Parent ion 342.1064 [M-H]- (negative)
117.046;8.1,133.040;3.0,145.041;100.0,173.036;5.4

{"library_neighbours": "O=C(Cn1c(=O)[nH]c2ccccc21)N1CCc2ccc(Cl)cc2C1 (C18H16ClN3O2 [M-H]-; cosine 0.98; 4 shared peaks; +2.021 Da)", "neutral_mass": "343.1132", "candidate_formulas": "C18H15F2N3O2 (+1.3 ppm), C17H20ClF2NO2 (-4.0 ppm), C14H24Cl2FNO3 (+5.7 ppm), C13H21F3NO4P (-6.9 ppm), C8H19ClFN9OS (+9.0 ppm); 70 CHNOPSFCl formulas within 10 ppm", "formula": "C18H15F2N3O2", "fragments": "173.036 C9H5N2O2-, 145.041 C8H5N2O-, 117.046 C7H5N2-", "smiles": "O=C(Cn1c(=O)[nH]c2ccccc21)N1CCc2c(F)ccc(F)c2C1", "instrument": "Bruker timsTOF Pro 2", "collision_energy": "40 eV", "ccs": "173.7"}
